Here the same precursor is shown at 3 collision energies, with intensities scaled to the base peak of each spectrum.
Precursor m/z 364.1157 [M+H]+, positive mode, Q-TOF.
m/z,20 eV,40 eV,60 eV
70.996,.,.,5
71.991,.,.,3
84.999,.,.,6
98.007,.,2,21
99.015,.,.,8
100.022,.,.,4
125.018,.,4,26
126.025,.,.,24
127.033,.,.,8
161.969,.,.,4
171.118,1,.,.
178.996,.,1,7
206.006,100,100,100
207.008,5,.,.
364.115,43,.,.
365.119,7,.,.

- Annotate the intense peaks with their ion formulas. 126.025 C5H6N2S+, 125.018 C5H5N2S+, 98.007 C4H4NS+
- Predicted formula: C17H21N3O2S2
- Molecular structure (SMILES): Cc1cc(C)cc(C2=CCN(c3nc(C)c(S(N)(=O)=O)s3)CC2)c1
- Title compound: 2-[4-(3,5-dimethylphenyl)-1,2,3,6-tetrahydropyridin-1-yl]-4-methyl-1,3-thiazole-5-sulfonamide
